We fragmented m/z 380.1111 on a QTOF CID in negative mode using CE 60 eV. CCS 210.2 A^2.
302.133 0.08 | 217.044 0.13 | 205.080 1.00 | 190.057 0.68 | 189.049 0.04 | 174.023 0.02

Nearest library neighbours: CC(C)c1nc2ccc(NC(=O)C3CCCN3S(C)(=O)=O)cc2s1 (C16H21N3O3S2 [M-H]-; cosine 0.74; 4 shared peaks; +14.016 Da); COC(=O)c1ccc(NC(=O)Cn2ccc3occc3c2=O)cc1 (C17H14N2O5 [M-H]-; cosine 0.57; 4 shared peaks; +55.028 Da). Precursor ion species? [M-H]-. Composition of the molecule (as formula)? C17H23N3O3S2. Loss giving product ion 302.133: CH2O2S. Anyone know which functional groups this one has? amide, sulfonamide, benzene ring, pyrrolidine, thiazole. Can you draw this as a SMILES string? CC(C)(C)c1nc2ccc(NC(=O)C3CCCN3S(C)(=O)=O)cc2s1.
